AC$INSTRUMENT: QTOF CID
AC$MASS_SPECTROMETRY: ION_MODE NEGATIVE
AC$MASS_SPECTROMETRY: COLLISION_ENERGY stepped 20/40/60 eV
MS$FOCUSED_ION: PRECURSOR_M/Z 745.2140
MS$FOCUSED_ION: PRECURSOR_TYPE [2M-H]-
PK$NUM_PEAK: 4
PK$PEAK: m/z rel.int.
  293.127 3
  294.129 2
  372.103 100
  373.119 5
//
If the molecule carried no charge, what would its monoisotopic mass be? 373.1096. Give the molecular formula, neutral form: C18H19N3O4S. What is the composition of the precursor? C36H37N6O8S2-.
